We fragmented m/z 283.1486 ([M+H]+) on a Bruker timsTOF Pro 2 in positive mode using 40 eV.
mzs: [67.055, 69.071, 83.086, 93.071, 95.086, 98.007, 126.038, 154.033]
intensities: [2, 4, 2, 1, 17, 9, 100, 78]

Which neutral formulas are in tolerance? C14H19F5 (+2.2 ppm), C14H22N2O2S (+4.0 ppm), C13H24ClFO3 (+5.4 ppm), C16H20F2O2 (-6.4 ppm), C16H23ClO2 (+9.4 ppm); 22 CHNOPSFCl formulas within 10 ppm
What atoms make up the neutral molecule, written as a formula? C14H22N2O2S
Which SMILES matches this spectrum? CC1(C)CC(NC(=O)CCCc2nccs2)CCO1
Common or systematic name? N-(2,2-dimethyloxan-4-yl)-4-(1,3-thiazol-2-yl)butanamide
